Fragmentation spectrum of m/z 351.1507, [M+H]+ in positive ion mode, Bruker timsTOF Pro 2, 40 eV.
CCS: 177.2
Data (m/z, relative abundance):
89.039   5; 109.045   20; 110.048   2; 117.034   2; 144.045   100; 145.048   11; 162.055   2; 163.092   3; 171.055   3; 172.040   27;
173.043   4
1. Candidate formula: C21H19FN2O2
2. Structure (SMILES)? O=C(NC1CCC(c2ccc(F)cc2)C1)c1cc2ccccc2c(=O)[nH]1
